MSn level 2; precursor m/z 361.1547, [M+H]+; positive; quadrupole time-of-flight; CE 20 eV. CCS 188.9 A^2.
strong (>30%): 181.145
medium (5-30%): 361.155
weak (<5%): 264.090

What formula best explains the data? C17H21ClN6O. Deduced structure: n1[nH]c(CC)nc1CN(CCC)Cc1nnc(-c2ccccc2Cl)o1. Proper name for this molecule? {[5-(2-chlorophenyl)-1,3,4-oxadiazol-2-yl]methyl}[(5-ethyl-1H-1,2,4-triazol-3-yl)methyl]propylamine.
